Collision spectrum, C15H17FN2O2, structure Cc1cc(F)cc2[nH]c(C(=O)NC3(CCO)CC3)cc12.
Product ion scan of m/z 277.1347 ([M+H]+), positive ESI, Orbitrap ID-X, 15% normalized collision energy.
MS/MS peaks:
strong (>30%): 84.080 [C5H10N+]
medium (5-30%): 102.091 [C5H12NO+] 176.051 [C10H7FNO+] 277.136 [C15H18FN2O2+]
